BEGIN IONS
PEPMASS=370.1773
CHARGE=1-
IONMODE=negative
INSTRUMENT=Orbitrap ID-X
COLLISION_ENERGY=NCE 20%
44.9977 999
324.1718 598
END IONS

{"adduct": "[M+HCOO]-", "formula": "C19H23N3O2", "fragments": "324.1718 C19H22N3O2-", "smiles": "Cc1ccc(O)cc1C(=O)N1CCCC2c3ncn(C)c3CCC21"}
